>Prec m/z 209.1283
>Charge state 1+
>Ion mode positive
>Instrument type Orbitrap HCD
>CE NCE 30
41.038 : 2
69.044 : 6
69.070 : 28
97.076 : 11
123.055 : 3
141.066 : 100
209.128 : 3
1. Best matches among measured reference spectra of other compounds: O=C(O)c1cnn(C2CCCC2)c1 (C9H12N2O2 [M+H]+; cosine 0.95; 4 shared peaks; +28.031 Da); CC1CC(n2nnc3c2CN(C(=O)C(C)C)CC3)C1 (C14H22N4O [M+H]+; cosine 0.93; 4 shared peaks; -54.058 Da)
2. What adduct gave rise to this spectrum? [M+H]+
3. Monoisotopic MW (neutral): 208.1212
4. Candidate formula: C11H16N2O2
5. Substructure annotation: carboxylic acid, pyrazole
6. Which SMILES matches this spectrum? CCc1c(C(=O)O)cnn1C1CCCC1
